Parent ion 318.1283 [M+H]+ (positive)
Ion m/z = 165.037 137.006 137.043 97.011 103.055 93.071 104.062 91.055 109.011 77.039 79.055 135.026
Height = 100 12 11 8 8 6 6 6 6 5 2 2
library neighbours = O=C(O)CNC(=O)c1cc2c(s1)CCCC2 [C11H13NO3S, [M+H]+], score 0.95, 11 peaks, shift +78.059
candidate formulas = C11H14F3N7O (-0.5 ppm), C12H22ClF2NO4 (+1.5 ppm), C16H16F5N (+2.3 ppm), C16H19N3O2S (+3.9 ppm), C10H19ClF3N5O (-6.3 ppm); 50 CHNOPSFCl formulas within 10 ppm
formula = C16H19N3O2S
smiles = Cc1nc(C2CCCN2C(=O)c2cc3c(s2)CCCC3)no1
instrument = Bruker timsTOF Pro 2
collision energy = 60 eV
ccs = 173.0
